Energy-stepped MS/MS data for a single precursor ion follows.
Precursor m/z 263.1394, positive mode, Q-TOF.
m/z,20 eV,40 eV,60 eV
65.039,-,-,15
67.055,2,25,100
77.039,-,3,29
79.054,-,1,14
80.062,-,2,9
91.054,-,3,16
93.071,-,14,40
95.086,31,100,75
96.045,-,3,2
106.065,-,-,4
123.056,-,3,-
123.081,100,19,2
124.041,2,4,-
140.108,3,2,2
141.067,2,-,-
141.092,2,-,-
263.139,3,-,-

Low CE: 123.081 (C8H11O+) most intense. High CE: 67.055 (C5H7+) most intense.
ADDUCT	[M+H-CH3OH]+
FRAGMENTS	123.081 C8H11O+; 95.086 C7H11+; 93.071 C7H9+; 91.054 C7H7+; 79.054 C6H7+; 77.039 C6H5+; 67.055 C5H7+; 65.039 C5H5+
FORMULA	C15H22N2O4
SMILES	C1CCCC(C(=O)OC)C(NC(=O)Cc2cc(C)on2)C1
